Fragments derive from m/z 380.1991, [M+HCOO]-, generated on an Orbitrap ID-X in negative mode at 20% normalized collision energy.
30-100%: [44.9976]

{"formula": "C18H26FN3O2", "precursor_ion": "C19H27FN3O4-", "smiles": "CCC(CC)NC(=O)NCC1CC(=O)N(Cc2ccc(F)cc2)C1"}
